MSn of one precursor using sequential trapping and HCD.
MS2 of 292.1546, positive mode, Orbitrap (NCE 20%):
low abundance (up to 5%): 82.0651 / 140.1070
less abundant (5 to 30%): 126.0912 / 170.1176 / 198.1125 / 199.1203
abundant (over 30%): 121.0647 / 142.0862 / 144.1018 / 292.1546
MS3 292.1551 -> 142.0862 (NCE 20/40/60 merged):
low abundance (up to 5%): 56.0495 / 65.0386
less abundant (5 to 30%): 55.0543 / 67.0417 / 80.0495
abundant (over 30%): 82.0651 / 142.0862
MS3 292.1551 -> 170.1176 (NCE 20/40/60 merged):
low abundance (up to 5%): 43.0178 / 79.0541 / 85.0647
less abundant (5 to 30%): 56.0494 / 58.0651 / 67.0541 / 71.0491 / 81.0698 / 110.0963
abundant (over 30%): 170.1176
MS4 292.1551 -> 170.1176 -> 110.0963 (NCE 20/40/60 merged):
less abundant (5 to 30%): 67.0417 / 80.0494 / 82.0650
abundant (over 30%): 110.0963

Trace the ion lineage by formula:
C16H22NO4+ -(C9H10O2)-> C7H12NO2+
C16H22NO4+ -(C7H6O2)-> C9H16NO2+ -(C2H4O2)-> C7H12N+
1. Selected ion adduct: [M+H]+
2. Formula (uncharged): C16H21NO4
3. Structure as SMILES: CC(Oc1ccccc1)C(=O)N1CCC(CC(=O)O)CC1
